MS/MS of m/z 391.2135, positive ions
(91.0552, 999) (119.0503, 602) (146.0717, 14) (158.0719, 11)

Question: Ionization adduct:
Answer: [M+H]+
Question: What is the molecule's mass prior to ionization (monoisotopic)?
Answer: 390.2056
Question: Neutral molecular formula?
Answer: C23H26N4O2
Question: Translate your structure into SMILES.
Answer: Cc1cccc(C(=O)N2CCC(C3OCCC3Nc3ccc(C#N)cn3)CC2)c1
Question: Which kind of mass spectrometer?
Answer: Bruker timsTOF Pro 2
Question: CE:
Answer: 60 eV
Question: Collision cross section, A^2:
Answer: 198.7
